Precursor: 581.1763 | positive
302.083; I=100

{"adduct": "[2M+Na]+", "neutral_mass": "279.0929", "formula": "C14H17NO3S", "instrument": "Bruker timsTOF Pro 2", "collision_energy": "stepped 20/40/60 eV", "ccs": "284.4"}
